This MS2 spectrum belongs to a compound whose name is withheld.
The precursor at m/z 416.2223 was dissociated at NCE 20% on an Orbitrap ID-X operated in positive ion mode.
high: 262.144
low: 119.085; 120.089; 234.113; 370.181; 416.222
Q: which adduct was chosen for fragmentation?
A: [M+H]+
Q: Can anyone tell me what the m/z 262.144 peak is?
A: C15H20NO3+
Q: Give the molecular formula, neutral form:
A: C27H29NO3
Q: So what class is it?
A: Phenylquinolines
Q: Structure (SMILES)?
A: CCOC(=O)C1=C(C)NC2=C(C(=O)CC(C)(C)C2)C1c1ccc(-c2ccccc2)cc1
Q: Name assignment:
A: ITD-1
